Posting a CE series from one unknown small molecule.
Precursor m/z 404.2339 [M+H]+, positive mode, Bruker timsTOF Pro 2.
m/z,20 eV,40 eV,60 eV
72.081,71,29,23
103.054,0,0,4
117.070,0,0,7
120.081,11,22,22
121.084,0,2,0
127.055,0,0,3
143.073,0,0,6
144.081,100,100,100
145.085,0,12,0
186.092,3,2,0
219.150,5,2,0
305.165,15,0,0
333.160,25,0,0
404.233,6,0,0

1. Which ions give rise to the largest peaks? 333.160 C21H21N2O2+; 305.165 C20H21N2O+; 144.081 C10H10N+; 120.081 C8H10N+; 72.081 C4H10N+
2. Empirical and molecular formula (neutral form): C25H29N3O2
3. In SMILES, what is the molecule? CC(CC(=O)NC(Cc1ccccc1)C(=O)N1CCCC1)c1c[nH]c2ccccc12
